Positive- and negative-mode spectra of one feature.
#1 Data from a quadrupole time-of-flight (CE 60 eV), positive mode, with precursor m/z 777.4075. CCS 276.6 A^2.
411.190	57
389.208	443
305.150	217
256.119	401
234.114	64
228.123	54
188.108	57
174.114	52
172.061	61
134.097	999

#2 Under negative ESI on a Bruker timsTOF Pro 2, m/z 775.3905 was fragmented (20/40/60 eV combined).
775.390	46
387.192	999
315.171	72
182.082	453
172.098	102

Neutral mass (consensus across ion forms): 388.2001 from 777.4075 as [2M+H]+, 388.1989 from 775.3905 as [2M-H]-
Formula	C21H28N2O5
Fragments	from the [2M+H]+ precursor, 389.208 C21H29N2O5+; 305.150 C16H21N2O4+; 256.119 C12H18NO5+; 234.114 C13H16NO3+; 134.097 C9H12N+
Smiles	Cc1cccc(N2CC(C(=O)N(CCC(=O)O)C3CCOCC3)CC2=O)c1C
Name	3-{1-[1-(2,3-dimethylphenyl)-5-oxopyrrolidin-3-yl]-N-(oxan-4-yl)formamido}propanoic acid
